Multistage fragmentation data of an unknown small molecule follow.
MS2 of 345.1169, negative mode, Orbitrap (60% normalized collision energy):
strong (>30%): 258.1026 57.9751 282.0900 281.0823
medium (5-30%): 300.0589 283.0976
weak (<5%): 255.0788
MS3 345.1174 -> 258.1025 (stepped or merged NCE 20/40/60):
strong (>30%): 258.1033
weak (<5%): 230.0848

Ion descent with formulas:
C20H17N4S- -(C3H5NS)-> C17H12N3-
- PRECURSOR_TYPE: [M-H]-
- Candidate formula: C20H18N4S
- SMILES: n1ccc2c([nH]c3ccccc32)c1-c1ccc(NC(=S)NCC)cc1
